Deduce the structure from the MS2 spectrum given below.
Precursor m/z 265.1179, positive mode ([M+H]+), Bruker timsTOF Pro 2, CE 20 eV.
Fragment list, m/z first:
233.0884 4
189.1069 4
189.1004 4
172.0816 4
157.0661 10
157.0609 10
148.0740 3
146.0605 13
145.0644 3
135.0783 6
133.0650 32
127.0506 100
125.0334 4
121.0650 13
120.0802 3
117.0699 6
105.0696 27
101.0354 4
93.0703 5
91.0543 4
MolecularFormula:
C13H16N2O4
Key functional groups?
methoxy; benzene ring
Molecular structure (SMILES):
C(COc1ccccc1C)n1nc(COC)oc1=O
